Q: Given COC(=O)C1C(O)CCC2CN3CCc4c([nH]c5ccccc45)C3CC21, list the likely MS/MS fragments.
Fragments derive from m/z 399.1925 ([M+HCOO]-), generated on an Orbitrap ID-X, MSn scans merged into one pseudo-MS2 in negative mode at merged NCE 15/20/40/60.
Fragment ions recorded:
strong [> 30 %]:
44.9976 [CHO2-],353.1856 [C21H25N2O3-]
medium [5–30 %]:
156.0812 [C11H10N-],169.0765 [C11H9N2-],293.1649 [C19H21N2O-],303.1492 [C20H19N2O-],321.1596 [C20H21N2O2-]
weak [≤ 5 %]:
96.0453,142.0658 [C10H8N-],183.0920 [C12H11N2-],185.1076 [C12H13N2-],259.0531,265.1338 [C17H17N2O-],275.1544 [C19H19N2-],277.1699 [C19H21N2-]
